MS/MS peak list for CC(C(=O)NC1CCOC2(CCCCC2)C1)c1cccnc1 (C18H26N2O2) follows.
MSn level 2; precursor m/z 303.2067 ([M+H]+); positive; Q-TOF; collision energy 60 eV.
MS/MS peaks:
77.0396   0.06 = C6H5+ / 78.0345   0.05 = C5H4N+ / 79.0424   0.10 = C5H5N+ / 79.0550   0.04 = C6H7+ / 91.0552   0.04 = C7H7+ / 106.0661   1.00 = C7H8N+ / 134.0610   0.14 = C8H8NO+ / 151.0873   0.04 = C8H11N2O+
